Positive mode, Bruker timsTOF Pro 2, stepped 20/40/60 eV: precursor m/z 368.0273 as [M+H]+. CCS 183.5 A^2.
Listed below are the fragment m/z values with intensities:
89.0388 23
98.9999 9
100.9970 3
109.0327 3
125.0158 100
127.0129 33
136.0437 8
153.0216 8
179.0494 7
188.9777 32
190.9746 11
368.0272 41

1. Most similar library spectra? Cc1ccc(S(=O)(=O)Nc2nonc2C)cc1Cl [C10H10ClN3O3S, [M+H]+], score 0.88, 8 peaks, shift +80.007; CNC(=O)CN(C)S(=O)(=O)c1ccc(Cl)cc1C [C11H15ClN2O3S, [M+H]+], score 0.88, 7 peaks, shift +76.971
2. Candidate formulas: C15H11ClFN3O3S (+1.8 ppm), C12H10Cl2F3N5O (-3.9 ppm), C19H11FNO2PS (-8.7 ppm); 150 CHNOPSFCl formulas within 10 ppm
3. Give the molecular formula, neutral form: C15H11ClFN3O3S
4. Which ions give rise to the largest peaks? 188.9777 C7H6ClO2S+; 125.0158 C7H6Cl+; 89.0388 C7H5+
5. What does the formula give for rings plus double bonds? 11
6. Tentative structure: O=S(=O)(Nc1nnc(-c2ccc(F)cc2)o1)c1ccc(C)c(Cl)c1
7. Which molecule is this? 3-chloro-N-[5-(4-fluorophenyl)-1,3,4-oxadiazol-2-yl]-4-methylbenzene-1-sulfonamide
